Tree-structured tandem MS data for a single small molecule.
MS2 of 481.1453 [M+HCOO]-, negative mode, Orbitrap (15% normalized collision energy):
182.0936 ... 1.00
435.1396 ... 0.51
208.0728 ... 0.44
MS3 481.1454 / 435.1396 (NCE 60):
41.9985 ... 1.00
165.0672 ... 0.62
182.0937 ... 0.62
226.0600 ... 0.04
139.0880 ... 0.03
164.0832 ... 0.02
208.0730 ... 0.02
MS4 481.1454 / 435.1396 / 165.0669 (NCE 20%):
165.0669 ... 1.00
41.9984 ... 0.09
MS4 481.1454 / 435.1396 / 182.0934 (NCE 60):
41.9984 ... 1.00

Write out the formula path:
C20H20F3N6O5-, minus CH2O2 gives C19H18F3N6O3-, minus C11H9F3N4O gives C8H9N2O2-
C20H20F3N6O5-, minus CH2O2 gives C19H18F3N6O3-, minus C11H6F3N3O gives C8H12N3O2-
Q: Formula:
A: C19H19F3N6O3
Q: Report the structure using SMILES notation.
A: O=C(NCC1CCCC12NC(=O)NC2=O)Nc1ccn(-c2cccc(C(F)(F)F)c2)n1
